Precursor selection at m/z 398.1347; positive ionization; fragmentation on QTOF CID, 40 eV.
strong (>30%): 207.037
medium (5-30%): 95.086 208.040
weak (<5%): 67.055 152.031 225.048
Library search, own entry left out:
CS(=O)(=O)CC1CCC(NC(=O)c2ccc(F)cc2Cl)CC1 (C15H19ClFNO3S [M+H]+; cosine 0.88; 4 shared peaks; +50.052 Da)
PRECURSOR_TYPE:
[M+H]+
Best-fit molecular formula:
C18H21F2N3O3S
Assigned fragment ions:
207.037 C10H5F2N2O+; 95.086 C7H11+
What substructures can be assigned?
amide, sulfone, benzene ring, pyrazole, aryl fluoride
Inferred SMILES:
CS(=O)(=O)CC1CCC(NC(=O)c2ccn(-c3ccc(F)cc3F)n2)CC1
